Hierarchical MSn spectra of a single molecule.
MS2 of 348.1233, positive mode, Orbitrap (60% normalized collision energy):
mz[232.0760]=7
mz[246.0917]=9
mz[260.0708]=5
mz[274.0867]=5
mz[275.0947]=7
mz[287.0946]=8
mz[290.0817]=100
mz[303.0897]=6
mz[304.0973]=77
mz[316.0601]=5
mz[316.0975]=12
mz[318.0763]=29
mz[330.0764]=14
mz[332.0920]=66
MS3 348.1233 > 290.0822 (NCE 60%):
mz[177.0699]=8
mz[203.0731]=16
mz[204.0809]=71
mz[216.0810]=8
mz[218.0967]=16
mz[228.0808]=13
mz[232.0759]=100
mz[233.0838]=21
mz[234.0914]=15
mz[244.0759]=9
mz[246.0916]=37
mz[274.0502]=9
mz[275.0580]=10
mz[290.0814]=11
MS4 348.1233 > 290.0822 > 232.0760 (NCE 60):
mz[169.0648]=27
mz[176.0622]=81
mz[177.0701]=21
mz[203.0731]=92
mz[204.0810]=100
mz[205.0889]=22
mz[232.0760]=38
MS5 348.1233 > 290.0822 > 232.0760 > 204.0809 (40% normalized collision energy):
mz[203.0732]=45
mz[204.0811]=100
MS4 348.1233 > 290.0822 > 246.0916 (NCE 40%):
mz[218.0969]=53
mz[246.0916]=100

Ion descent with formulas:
C21H18NO4+ -(C3H6O)-> C18H12NO3+ -(C2H2O2)-> C16H10NO+ -(CO)-> C15H10N+
C21H18NO4+ -(C3H6O)-> C18H12NO3+ -(CO2)-> C17H12NO+
Adduct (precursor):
[M]+
Molecular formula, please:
C21H18NO4+
Ontology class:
Alkaloids and derivatives > Benzophenanthridine alkaloids > Quaternary benzophenanthridine alkaloids
Chemical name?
chelerythrine
SMILES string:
COc1ccc2c(c[n+](C)c3c4cc5c(cc4ccc23)OCO5)c1OC
